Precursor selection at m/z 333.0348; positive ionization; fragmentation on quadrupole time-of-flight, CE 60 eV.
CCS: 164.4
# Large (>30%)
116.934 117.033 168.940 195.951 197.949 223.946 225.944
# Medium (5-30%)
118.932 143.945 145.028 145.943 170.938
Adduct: [M+H]+
Neutral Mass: 332.0273
Precursor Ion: C14H14BrN4O+
Fragments: 223.946 C7H3BrN3O+; 195.951 C6H3BrN3+; 117.033 C8H5O+
Formula: C14H13BrN4O
Rdbe: 10
Groups: amide, pyrazole, pyrimidine, aryl bromide, alkyne
Smiles: C#CCN(CC1CC1)C(=O)c1cnn2cc(Br)cnc12
Name: 6-bromo-N-(cyclopropylmethyl)-N-(prop-2-yn-1-yl)pyrazolo[1,5-a]pyrimidine-3-carboxamide
